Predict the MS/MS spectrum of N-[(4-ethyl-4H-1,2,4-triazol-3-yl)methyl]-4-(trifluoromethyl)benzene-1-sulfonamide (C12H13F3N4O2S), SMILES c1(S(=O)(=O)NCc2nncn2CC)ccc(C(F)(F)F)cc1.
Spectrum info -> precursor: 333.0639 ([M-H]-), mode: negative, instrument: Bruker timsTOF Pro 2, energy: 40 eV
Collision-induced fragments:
mz;relative abundance;Annotation
69.0463;9;
145.0269;37;C7H4F3-
160.0382;43;
161.0215;17;
208.9889;19;C7H4F3O2S-
221.0647;3;
224.0001;100;C7H5F3NO2S-
241.0716;21;
333.0643;8;C12H12F3N4O2S-
